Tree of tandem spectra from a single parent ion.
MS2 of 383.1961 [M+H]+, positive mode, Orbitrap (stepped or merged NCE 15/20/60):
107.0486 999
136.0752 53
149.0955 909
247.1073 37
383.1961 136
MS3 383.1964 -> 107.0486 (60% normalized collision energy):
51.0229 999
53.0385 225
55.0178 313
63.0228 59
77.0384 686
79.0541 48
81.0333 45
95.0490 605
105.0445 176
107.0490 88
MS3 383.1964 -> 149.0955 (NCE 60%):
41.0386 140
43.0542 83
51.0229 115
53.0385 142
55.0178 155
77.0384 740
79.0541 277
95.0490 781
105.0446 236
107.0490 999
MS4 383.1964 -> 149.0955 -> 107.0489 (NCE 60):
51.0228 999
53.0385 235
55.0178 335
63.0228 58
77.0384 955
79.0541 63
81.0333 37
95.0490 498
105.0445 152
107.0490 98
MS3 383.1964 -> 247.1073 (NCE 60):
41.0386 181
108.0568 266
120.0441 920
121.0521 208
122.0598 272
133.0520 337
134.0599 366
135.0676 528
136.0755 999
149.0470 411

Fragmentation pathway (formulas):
C22H27N2O4+ -(C15H20N2O3)-> C7H7O+
C22H27N2O4+ -(C12H14N2O3)-> C10H13O+ -(C3H6)-> C7H7O+
C22H27N2O4+ -(C9H12O)-> C13H15N2O3+
- Elemental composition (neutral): C22H26N2O4
- Give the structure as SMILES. CCCOc1ccc(CNC(=O)C2CC(=O)N(c3ccc(OC)cc3)C2)cc1
